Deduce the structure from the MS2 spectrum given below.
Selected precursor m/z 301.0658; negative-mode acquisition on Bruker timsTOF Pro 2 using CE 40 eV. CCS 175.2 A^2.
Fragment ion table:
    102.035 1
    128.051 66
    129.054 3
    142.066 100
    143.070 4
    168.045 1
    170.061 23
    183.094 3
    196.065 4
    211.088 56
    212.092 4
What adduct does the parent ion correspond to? [M-H]-
Best-fit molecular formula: C15H14N2O3S
Elucidated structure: O=C(NC1(C(=O)O)CCSC1)c1nccc2ccccc12
